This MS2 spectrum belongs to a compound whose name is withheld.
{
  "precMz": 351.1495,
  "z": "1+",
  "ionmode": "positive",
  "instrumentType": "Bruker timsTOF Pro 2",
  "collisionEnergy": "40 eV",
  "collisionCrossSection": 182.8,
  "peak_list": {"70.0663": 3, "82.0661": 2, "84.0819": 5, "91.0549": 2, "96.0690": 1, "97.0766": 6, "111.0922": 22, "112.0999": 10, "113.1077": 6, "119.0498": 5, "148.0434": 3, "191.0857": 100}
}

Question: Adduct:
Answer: [M+H]+
Question: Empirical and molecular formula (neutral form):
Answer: C16H22N4O3S
Question: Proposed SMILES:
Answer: Cc1ccccc1-c1nc(CN2CCN(S(C)(=O)=O)C(C)C2)no1
